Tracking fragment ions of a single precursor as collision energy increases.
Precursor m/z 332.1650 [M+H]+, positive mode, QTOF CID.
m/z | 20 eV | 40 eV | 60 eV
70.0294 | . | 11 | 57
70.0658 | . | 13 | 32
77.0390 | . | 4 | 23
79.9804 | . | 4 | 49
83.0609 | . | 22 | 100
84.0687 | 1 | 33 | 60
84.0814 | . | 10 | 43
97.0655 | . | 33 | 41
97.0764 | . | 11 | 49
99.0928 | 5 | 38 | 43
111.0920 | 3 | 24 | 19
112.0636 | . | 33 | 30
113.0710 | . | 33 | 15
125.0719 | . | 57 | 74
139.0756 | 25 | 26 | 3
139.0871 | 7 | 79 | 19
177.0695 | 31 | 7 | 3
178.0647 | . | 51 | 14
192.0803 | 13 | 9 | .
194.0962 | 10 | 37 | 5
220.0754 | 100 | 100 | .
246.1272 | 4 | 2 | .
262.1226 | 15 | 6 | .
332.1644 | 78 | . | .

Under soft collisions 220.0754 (C7H14N3O3S+) leads; under hard collisions 83.0609 (C4H7N2+) leads.
1. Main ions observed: 262.1226 C10H20N3O3S+; 220.0754 C7H14N3O3S+; 192.0803 C6H14N3O2S+; 178.0647 C5H12N3O2S+; 177.0695 C6H13N2O2S+; 139.0871 C7H11N2O+; 139.0756 C8H11O2+; 125.0719 C6H9N2O+
2. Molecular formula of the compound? C14H25N3O4S
3. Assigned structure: C=C(C)C1OCCC1C(=O)N1CCN(CCS(N)(=O)=O)CC1
